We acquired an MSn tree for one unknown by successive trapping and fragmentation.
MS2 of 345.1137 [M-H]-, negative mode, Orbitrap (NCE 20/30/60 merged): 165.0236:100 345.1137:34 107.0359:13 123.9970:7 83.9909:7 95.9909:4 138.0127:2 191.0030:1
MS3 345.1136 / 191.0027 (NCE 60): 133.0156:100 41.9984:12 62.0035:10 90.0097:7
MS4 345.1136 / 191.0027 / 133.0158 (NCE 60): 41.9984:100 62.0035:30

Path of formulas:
C15H17N6O2S-, minus C8H14N2O gives C7H3N4OS-, minus C2H2S gives C5HN4O-
Which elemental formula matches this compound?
C15H18N6O2S
What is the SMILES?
O=C1CCC(NC(=O)Nc2cn[nH]c2-c2nccs2)C2(CCC2)N1
